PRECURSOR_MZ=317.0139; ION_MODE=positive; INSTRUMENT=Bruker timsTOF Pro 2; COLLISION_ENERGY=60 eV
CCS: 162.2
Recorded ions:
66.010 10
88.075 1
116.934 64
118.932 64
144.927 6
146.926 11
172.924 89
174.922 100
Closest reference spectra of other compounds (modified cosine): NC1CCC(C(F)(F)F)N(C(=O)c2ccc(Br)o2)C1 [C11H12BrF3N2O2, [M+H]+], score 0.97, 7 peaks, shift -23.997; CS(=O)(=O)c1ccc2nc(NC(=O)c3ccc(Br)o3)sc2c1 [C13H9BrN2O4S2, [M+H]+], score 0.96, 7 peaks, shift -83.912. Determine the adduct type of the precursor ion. [M+H]+. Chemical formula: C11H13BrN2O4. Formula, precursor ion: C11H14BrN2O4+. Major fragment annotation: 172.924 C5H2BrO2+, 116.934 C3H2Br+, 66.010 C4H2O+. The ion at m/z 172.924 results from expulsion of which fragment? C6H12N2O2. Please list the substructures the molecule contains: amide, lactam, methoxy, furan, aryl bromide. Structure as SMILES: COCCN1CN(C(=O)c2ccc(Br)o2)CC1=O. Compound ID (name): 1-(5-bromofuran-2-carbonyl)-3-(2-methoxyethyl)imidazolidin-4-one.
